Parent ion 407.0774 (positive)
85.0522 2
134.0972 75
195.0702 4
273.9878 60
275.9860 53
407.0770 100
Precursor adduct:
[M+H]+
Which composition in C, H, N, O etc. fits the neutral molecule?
C19H20BrFN2O2
Peak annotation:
273.9878 C10H10BrFNO2+, 195.0702 C10H10FNO2+
Elucidated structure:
CN1CCN(C(=O)COc2ccc(F)cc2Br)C(c2ccccc2)C1
Which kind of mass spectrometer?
Bruker timsTOF Pro 2
Collision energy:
20 eV
Collision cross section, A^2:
185.8
